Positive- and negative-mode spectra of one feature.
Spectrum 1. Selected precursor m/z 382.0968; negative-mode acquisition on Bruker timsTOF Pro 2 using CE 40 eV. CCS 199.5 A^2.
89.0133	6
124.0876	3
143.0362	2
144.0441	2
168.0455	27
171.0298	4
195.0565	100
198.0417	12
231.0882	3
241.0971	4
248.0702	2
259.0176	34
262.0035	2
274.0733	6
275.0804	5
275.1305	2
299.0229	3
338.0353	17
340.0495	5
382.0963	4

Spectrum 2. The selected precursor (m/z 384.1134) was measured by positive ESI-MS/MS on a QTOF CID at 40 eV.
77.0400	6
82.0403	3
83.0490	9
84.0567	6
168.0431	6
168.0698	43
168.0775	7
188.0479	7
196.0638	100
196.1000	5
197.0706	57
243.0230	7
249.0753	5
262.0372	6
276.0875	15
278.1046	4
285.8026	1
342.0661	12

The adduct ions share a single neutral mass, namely 383.1041 from 382.0968 as [M-H]-; 383.1061 from 384.1134 as [M+H]+.
Formula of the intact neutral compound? C18H17N5O3S
Fragmentation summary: from the [M-H]- precursor, 340.0495 C15H10N5O3S-; 338.0353 C15H8N5O3S-; 259.0176 C12H7N2O3S-; 195.0565 C12H7N2O-; 89.0133 C5HN2-
Please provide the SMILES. c12cc(S(=O)(=O)Nc3ccn(C(C)C)n3)cnc1onc2-c1ccccc1
